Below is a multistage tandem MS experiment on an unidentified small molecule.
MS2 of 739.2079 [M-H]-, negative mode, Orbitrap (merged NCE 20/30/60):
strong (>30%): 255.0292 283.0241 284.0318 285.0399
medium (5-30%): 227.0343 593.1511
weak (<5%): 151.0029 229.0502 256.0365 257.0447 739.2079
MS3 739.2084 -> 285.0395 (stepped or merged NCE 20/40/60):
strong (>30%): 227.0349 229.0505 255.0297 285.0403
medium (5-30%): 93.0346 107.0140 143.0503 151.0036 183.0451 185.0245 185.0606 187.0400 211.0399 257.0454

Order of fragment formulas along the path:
C33H39O19- -(C18H30O13)-> C15H9O6-
formula	C33H40O19
name	Robinin
smiles	c1cc(-c2oc3cc(OC4OC(C)C(O)C(O)C4O)cc(O)c3c(=O)c2OC2OC(COC3OC(C)C(O)C(O)C3O)C(O)C(O)C2O)ccc1O
reported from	Melilotus officinalis, Phaseolus vulgaris and others
